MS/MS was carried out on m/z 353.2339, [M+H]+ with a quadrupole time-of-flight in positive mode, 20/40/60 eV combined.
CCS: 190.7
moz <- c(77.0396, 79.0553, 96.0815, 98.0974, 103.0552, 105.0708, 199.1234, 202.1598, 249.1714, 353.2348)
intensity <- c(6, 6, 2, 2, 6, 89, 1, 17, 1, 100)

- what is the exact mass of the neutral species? 352.2263
- Which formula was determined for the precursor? C21H29N4O+
- Top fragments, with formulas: 202.1598 C14H20N+; 105.0708 C8H9+; 79.0553 C6H7+
- Ion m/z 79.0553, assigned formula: C6H7+
- Going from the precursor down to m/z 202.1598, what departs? C7H9N3O
- Diagnostic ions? 77.0396 = phenyl
- Composition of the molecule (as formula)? C21H28N4O
- Degrees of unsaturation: 10
- List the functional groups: amide; tertiary amine; benzene ring; pyrimidine
- SMILES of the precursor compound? CC(=O)N(Cc1cncnc1)C1CCCN(Cc2ccc(C)cc2)CC1
